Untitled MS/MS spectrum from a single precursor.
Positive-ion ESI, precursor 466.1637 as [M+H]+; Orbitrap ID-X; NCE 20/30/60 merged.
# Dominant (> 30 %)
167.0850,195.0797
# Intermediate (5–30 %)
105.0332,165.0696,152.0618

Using [M+H]+, the arithmetic 466.1637 - 1.0073 gives 465.1564 Da for M.
Only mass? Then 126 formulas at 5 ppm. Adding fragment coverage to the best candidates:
C24H23F4NO4 +0.2 ppm, 100%
C23H24N5O4P -0.4 ppm, 100%
C29H23NO5 -2.6 ppm, 100%
Fragment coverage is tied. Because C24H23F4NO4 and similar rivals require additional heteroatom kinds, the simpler C29H23NO5 is chosen (-2.6 ppm; RDBE 19).
Given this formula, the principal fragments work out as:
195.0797 C14H11O+, loss of C15H13NO4
167.0850 C13H11+, loss of C16H13NO5
165.0696 C13H9+, loss of C16H15NO5
105.0332 C7H5O+, loss of C22H19NO4; benzoyl
Cleaved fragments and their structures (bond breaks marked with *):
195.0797 *C(C(=O)c1ccccc1)c1ccccc1
105.0332 *C(=O)c1ccccc1
Final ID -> O=C(OC(C(=O)c1ccccc1)c1ccccc1)c1cccc(N2C(=O)C3CC=CCC3C2=O)c1 | C29H23NO5
